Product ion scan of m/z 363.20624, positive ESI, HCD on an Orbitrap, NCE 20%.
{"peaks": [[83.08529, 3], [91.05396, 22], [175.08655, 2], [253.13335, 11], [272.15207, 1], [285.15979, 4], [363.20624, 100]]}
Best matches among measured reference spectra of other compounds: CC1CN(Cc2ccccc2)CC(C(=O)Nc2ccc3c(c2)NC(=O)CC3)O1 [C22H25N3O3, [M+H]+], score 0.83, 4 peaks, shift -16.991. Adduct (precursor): [M+H]+. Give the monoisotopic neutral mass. 362.1994. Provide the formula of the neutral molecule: C23H26N2O2. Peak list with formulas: 285.15979 C17H21N2O2+; 253.13335 C16H17N2O+; 91.05396 C7H7+. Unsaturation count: 12. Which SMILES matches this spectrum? O=C(Nc1ccc2c(c1)CCC(=O)N2Cc1ccccc1)C1CCCCC1.
